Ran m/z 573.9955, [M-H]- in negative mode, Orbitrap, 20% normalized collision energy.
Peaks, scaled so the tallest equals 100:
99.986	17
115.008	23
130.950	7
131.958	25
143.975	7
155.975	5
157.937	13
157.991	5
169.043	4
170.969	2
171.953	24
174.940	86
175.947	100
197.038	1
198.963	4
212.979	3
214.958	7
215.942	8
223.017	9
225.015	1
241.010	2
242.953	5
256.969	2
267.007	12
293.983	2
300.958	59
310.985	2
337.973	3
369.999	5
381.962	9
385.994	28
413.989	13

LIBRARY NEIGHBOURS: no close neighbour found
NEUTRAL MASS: 575.0021
FORMULA: C17H17N7O8S4
SMILES: COC1(NC(=O)C2SC(=C(C(N)=O)C(=O)O)S2)C(=O)N2C(C(=O)O)=C(CSc3nnnn3C)CSC21
NAME: cefotetan
